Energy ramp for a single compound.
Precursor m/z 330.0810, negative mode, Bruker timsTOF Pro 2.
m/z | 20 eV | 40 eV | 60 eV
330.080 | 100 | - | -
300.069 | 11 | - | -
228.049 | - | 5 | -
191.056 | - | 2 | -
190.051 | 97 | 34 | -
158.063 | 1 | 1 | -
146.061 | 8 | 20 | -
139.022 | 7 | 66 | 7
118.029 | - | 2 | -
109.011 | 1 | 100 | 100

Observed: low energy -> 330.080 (C17H16NO4S-) base peak; high energy -> 109.011 (C6H5S-) base peak.
ADDUCT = [M-H]-
FORMULA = C17H17NO4S
SMILES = O=C(O)CCc1ccc(NC(=O)c2cc3c(s2)CCOC3)cc1
